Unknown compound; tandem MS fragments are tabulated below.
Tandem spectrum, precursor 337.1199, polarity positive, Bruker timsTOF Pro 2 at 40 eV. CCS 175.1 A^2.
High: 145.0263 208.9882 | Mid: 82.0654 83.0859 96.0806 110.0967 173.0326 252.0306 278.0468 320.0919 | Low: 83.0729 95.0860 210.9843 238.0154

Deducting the [M+H]+ adduct from the precursor gives 337.1199 - 1.0073 = 336.1126 Da.
79 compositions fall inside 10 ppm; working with C14H19F3N2O2S (+2.1 ppm; RDBE 5).
Product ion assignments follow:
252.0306 C9H9F3NO2S+, loss of C5H11N
208.9882 C7H4F3O2S+, loss of C7H16N2
145.0263 C7H4F3+, loss of C7H16N2O2S
110.0967 C7H12N+, loss of C7H8F3NO2S
83.0859 C6H11+, loss of C8H9F3N2O2S
Taken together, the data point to CC(N)C1CCCN(S(=O)(=O)c2ccc(C(F)(F)F)cc2)C1 (C14H19F3N2O2S).
